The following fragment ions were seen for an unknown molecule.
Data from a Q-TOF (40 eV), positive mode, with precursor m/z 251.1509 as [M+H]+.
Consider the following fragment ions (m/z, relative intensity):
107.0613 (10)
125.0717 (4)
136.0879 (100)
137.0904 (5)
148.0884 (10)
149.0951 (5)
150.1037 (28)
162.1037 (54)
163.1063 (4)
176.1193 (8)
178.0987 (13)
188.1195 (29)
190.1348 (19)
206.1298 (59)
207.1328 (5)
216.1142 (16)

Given [M+H]+, one obtains M = 251.1509 - 1.0073 = 250.1436 Da.
A 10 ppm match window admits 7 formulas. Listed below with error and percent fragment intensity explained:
C9H19FN4O3 -2.0 ppm, 8%
C12H18N4O2 +2.6 ppm, 92%
C7H19ClN8 +6.0 ppm, 3%
C11H22O6 +7.9 ppm, 0%
Consensus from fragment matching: C12H18N4O2 (+2.6 ppm error, RDBE 6).
Fragments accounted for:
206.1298 C11H16N3O+, loss of formamide (or NH3 + CO) (CH3NO)
188.1195 C11H14N3+, loss of CH5NO2
162.1037 C9H12N3+, loss of C3H7NO2
150.1037 C8H12N3+, loss of C4H7NO2
136.0879 C7H10N3+, loss of C5H9NO2
Correct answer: Cc1cnc(N2CCCC(O)(C(N)=O)C2)nc1C with formula C12H18N4O2
